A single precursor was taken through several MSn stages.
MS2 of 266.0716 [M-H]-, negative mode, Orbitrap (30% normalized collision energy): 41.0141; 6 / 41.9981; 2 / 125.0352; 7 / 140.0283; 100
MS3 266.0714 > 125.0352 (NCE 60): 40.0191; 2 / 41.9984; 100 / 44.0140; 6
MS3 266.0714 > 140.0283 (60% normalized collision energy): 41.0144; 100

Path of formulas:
C10H12N5O2S- -(C5H7N3S)-> C5H5N2O2-
C10H12N5O2S- -(C5H6N2O2)-> C5H6N3S-
1. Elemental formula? C10H13N5O2S
2. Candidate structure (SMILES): O=C(Nc1nc(C2CC2)ns1)NC1CCNC1=O
3. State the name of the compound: 1-(3-cyclopropyl-1,2,4-thiadiazol-5-yl)-3-(2-oxopyrrolidin-3-yl)urea
